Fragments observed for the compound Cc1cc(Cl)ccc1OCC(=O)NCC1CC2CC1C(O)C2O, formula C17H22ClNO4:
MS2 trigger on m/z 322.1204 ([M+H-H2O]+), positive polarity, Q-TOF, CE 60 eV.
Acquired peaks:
# Mass	Relative [%]	Annotation
77.0384	64	C6H5+
79.0544	40	C6H7+
89.0388	27	C7H5+
91.0548	43	C7H7+
93.0704	23	C7H9+
95.0858	9	C7H11+
99.0000	15	C5H4Cl+
105.0710	16	C8H9+
125.0155	100	C7H6Cl+
155.0258	11	C8H8ClO+
